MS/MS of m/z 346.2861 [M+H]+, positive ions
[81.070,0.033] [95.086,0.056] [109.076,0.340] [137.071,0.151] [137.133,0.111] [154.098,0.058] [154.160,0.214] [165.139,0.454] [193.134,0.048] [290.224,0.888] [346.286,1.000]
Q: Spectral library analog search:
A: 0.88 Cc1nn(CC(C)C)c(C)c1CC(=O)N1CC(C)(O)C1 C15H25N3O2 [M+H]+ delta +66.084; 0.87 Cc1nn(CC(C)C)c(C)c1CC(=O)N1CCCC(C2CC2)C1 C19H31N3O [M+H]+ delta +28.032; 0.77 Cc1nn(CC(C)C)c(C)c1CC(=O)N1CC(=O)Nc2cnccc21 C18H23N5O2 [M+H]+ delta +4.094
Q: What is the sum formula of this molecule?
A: C21H35N3O
Q: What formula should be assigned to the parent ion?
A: C21H36N3O+
Q: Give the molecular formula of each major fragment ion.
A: 290.224 C17H28N3O+, 165.139 C10H17N2+, 154.160 C10H20N+, 137.071 C7H9N2O+, 109.076 C6H9N2+
Q: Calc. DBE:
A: 6
Q: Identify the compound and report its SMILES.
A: Cc1nn(CC(C)C)c(C)c1CC(=O)N1CC2(C)CC1CC(C)(C)C2
Q: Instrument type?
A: Bruker timsTOF Pro 2
Q: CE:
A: 40 eV
Q: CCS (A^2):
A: 193.5
